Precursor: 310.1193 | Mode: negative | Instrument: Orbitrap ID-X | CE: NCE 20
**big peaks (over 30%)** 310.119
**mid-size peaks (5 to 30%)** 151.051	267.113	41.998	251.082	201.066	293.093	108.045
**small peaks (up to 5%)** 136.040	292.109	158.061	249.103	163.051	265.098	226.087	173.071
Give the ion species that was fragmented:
[M-H]-
Formulas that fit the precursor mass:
C15H19F2N3S (-0.6 ppm), C9H21N5O5S (+0.8 ppm), C9H18F5N3O3 (-0.8 ppm), C17H17N3O3 (-1.3 ppm), C10H23ClN5O2P (-3.9 ppm); 18 CHNOPSFCl formulas within 5 ppm
Formula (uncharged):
C17H17N3O3
Losses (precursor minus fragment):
H3N (ammonia) to 293.093, CHNO (isocyanic acid) to 267.113
Present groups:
amide; benzene ring; pyridine
Resolved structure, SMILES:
Cc1cc(C(=O)N2Cc3ccccc3CC2C(N)=O)cc(=O)[nH]1
Chemical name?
(3S)-2-(2-hydroxy-6-methylpyridine-4-carbonyl)-1,2,3,4-tetrahydroisoquinoline-3-carboxamide
